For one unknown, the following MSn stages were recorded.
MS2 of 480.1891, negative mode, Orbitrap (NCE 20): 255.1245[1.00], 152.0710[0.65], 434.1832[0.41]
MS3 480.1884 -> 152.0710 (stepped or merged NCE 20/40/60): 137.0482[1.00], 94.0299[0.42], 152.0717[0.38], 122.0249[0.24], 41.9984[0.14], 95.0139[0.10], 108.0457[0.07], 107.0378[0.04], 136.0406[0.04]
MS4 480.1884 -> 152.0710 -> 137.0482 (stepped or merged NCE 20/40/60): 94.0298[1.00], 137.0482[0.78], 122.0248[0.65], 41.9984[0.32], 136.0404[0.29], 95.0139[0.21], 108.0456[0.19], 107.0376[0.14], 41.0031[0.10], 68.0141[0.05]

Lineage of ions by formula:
C24H26N5O6- -(C16H16N4O4)-> C8H10NO2- -(CH3)-> C7H7NO2-
{"adduct": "[M+HCOO]-", "formula": "C23H25N5O4", "smiles": "COc1cc(NC(=O)Nc2cccc(-c3ccc(N4CCOCC4)nn3)c2)cc(OC)c1", "name": "3-(3,5-DIMETHOXYPHENYL)-1-{3-[6-(MORPHOLIN-4-YL)PYRIDAZIN-3-YL]PHENYL}UREA"}
